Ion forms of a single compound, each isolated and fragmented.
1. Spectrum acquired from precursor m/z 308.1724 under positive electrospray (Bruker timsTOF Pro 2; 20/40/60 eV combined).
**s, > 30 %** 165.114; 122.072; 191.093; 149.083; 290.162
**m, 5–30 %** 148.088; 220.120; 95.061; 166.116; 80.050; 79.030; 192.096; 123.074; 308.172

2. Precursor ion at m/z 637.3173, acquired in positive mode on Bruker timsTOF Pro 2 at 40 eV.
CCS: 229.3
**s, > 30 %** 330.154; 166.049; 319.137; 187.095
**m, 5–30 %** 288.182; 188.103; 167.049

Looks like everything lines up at 307.1651 from 308.1724 as [M+H]+, 307.1640 from 637.3173 as [2M+Na]+ neutral.
Formula: C14H21N5O3
Fragments: from the [M+H]+ precursor, 290.162 C14H20N5O2+, 191.093 C9H11N4O+, 165.114 C8H13N4+, 149.083 C7H9N4+, 122.072 C6H8N3+
Smiles: O=C(NCC(CC)C(=O)O)N1CCN(c2ncccn2)CC1
